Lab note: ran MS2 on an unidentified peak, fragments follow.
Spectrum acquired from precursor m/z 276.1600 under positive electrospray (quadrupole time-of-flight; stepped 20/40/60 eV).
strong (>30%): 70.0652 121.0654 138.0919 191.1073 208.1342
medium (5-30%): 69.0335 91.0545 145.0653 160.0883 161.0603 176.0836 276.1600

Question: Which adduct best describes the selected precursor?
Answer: [M+H]+
Question: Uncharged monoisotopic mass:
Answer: 275.1521
Question: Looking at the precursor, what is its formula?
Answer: C16H22NO3+
Question: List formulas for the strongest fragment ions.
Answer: 208.1342 C12H18NO2+; 191.1073 C12H15O2+; 161.0603 C10H9O2+; 138.0919 C8H12NO+; 121.0654 C8H9O+; 91.0545 C7H7+; 70.0652 C4H8N+; 69.0335 C4H5O+
Question: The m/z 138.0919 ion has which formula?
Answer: C8H12NO+
Question: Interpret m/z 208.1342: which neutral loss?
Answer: C4H4O
Question: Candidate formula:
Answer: C16H21NO3
Question: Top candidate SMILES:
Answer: O(C)c1ccc(OC)c(C2CCCN2C(=O)C2CC2)c1
Question: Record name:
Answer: 1-cyclopropanecarbonyl-2-(2,5-dimethoxyphenyl)pyrrolidine
